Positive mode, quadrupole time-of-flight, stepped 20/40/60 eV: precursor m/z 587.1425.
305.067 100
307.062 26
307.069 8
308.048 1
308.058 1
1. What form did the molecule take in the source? [2M+Na]+
2. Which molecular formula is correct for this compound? C13H15ClN2O3
